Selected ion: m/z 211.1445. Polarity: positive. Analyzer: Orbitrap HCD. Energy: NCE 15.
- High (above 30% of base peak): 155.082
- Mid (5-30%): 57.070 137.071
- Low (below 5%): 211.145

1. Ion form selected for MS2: [M+H]+
2. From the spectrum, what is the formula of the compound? C11H18N2O2
3. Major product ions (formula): 155.082 C7H11N2O2+; 137.071 C7H9N2O+; 57.070 C4H9+
4. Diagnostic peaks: 57.070 = butyl cation
5. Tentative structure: C(C)(C)(C)n1nc(C(=O)O)cc1C(C)C
6. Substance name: 1-tert-butyl-5-(propan-2-yl)-1H-pyrazole-3-carboxylic acid
